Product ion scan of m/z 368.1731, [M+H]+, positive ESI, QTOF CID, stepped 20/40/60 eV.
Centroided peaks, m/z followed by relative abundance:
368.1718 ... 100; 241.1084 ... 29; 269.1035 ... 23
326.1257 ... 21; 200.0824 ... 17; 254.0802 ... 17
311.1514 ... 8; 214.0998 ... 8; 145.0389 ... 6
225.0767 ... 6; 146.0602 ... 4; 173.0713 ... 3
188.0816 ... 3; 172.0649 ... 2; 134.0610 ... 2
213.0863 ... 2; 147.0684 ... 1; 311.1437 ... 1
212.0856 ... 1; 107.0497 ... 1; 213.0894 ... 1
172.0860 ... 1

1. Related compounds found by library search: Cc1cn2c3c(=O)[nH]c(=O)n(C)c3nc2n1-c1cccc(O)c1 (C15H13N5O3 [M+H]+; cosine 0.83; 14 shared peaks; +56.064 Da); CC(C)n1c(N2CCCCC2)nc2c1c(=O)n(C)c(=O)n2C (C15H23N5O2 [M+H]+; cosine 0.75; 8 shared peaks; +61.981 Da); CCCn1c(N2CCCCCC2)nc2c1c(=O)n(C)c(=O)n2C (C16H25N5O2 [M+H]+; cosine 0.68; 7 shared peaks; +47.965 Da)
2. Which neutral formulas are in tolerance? C12H26F4N3O3P (+2.8 ppm), C19H21N5O3 (+3.8 ppm), C14H27FN3O5P (-3.8 ppm), C18H26ClF4N (-8.6 ppm); 55 CHNOPSFCl formulas within 10 ppm
3. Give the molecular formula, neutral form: C19H21N5O3
4. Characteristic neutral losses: C3H6 (propene) to 326.1257
5. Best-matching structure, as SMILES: c12nc3c(c(=O)n(C)c(=O)n3C)n1cc(C)n2-c1cccc(OC(C)C)c1
